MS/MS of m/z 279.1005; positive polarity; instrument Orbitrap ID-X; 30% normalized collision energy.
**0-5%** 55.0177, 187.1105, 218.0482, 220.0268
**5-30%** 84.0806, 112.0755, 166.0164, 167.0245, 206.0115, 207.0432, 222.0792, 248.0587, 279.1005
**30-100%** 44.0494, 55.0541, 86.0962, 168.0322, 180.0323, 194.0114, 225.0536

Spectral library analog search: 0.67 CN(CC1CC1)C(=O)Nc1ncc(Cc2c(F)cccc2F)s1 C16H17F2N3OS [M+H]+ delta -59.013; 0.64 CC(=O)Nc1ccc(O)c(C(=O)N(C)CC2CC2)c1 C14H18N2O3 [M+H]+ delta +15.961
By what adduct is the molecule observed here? [M+H]+
What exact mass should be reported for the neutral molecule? 278.0934
Candidate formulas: C13H15ClN4O (-0.8 ppm), C10H18N2O5S (-1.5 ppm), C12H19ClO5 (+4.0 ppm), C10H16ClFN4O2 (-4.9 ppm); 20 CHNOPSFCl formulas within 5 ppm
What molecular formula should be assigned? C13H15ClN4O
What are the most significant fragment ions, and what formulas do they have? 194.0114 C8H5ClN3O+; 86.0962 C5H12N+; 55.0541 C4H7+
SMILES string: CN(CC1CC1)C(=O)Nc1ccc(Cl)c2cn[nH]c12
